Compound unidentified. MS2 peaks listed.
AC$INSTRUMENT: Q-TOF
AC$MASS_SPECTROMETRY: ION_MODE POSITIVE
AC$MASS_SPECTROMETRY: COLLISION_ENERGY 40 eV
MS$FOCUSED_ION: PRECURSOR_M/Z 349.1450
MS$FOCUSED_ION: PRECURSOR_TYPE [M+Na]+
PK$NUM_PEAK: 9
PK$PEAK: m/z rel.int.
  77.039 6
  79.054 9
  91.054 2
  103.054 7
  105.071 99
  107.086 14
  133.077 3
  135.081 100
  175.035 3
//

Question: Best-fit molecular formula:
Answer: C17H26O4S
Question: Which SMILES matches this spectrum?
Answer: COc1ccc(C)cc1CS(=O)(=O)CC1(O)CCC(C)CC1
